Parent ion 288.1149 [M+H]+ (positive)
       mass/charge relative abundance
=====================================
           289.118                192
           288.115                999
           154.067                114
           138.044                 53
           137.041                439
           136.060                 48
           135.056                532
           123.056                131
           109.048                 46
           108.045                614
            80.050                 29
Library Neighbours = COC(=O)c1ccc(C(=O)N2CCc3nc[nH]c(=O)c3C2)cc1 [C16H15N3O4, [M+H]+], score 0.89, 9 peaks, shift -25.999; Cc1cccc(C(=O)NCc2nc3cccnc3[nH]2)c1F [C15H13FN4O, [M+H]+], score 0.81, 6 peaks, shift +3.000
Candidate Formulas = C9H20Cl2FN5 (-1.2 ppm), C15H14FN3O2 (+2.2 ppm), C18H13N3O (+6.1 ppm), C8H11F2N9O (+7.5 ppm), C9H19ClFN3O4 (+9.8 ppm); 30 CHNOPSFCl formulas within 10 ppm
Formula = C15H14FN3O2
Groups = amide; benzene ring; pyrimidine; aryl fluoride
Smiles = Cc1ccc(F)c(C(=O)N2CCc3nc[nH]c(=O)c3C2)c1
Name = 6-(2-fluoro-5-methylbenzoyl)-3H,4H,5H,6H,7H,8H-pyrido[4,3-d]pyrimidin-4-one
Instrument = Bruker timsTOF Pro 2
Collision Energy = 20 eV
Ccs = 167.8
